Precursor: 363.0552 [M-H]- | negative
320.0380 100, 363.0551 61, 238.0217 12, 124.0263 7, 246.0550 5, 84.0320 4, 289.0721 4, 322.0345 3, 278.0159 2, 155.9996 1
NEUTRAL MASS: 364.0622
CANDIDATE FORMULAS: C13H13ClN8OS (+0.9 ppm), C17H20Cl2F2S (-1.7 ppm), C13H16O12 (-4.7 ppm), C14H18Cl2N2O5 (+8.8 ppm); 155 CHNOPSFCl formulas within 10 ppm
FORMULA: C13H13ClN8OS
SMILES: CCn1c(SCC(=O)Nc2nnn[nH]2)nnc1-c1cccc(Cl)c1
NAME: 2-{[5-(3-chlorophenyl)-4-ethyl-4H-1,2,4-triazol-3-yl]sulfanyl}-N-(1H-1,2,3,4-tetrazol-5-yl)acetamide
INSTRUMENT: Bruker timsTOF Pro 2
COLLISION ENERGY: 20 eV
CCS: 178.6
